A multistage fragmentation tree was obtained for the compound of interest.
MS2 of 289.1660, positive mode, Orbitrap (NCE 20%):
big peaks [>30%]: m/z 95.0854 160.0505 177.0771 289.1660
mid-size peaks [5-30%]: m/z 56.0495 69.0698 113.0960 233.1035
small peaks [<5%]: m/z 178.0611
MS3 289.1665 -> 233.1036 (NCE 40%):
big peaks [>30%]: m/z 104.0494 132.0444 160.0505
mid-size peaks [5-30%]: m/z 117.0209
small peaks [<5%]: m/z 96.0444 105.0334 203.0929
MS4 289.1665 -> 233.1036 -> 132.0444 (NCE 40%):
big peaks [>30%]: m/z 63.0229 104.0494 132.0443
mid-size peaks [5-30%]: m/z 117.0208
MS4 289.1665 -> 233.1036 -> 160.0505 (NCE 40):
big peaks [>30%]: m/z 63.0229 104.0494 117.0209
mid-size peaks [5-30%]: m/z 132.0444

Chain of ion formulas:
C15H21N4O2+ -(C4H8)-> C11H13N4O2+ -(C3H7NO)-> C8H6N3O+
Precursor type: [M+H]+
Formula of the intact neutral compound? C15H20N4O2
What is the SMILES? Cn1nnc2cc(C(=O)NC3CCOC(C)(C)C3)ccc21
